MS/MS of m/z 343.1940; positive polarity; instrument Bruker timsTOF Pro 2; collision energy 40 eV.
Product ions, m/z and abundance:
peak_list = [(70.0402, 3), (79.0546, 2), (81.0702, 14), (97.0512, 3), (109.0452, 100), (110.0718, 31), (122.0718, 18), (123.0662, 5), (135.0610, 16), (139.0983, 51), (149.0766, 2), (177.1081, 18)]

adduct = [M+H]+
neutral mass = 342.1856
precursor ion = C19H24FN4O+
fragments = 139.0983 C6H11N4+, 110.0718 C5H8N3+, 109.0452 C7H6F+
diagnostic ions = 109.0452 = fluorobenzyl
formula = C19H23FN4O
rdbe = 10
groups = amide, benzene ring, aryl fluoride
name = N-[(4-cyclopropyl-4H-1,2,4-triazol-3-yl)methyl]-1-(3-fluorophenyl)cyclohexane-1-carboxamide
smiles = O=C(NCc1nncn1C1CC1)C1(c2cccc(F)c2)CCCCC1
